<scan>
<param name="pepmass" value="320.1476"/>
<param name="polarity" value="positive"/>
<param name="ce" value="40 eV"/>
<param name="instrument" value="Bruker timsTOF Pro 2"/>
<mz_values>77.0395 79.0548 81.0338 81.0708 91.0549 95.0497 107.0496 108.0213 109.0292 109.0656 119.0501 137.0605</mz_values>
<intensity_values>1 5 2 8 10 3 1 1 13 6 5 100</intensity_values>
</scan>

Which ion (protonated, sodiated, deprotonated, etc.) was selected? [M+H]+. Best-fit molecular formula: C15H20F3NO3. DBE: 5. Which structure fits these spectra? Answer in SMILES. CCCc1occc1C(=O)N1CCC(OC)(C(F)(F)F)CC1.
